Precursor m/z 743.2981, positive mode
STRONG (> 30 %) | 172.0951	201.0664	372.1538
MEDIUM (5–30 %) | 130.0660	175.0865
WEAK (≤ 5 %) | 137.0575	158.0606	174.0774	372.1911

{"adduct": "[2M+H]+", "formula": "C17H20F3N3O3", "fragments": "201.0664 C11H9N2O2+, 175.0865 C10H11N2O+, 172.0951 C6H13F3NO+, 158.0606 C7H9FNO2+, 137.0575 C6H8F3+, 130.0660 C6H9FNO+", "smiles": "CC(C)C(NC(=O)NCc1cc(=O)[nH]c2ccccc12)C(O)C(F)(F)F", "name": "1-[(2-oxo-1,2-dihydroquinolin-4-yl)methyl]-3-[(2S,3S)-1,1,1-trifluoro-2-hydroxy-4-methylpentan-3-yl]urea", "instrument": "Bruker timsTOF Pro 2", "collision_energy": "60 eV", "ccs": "246.9"}
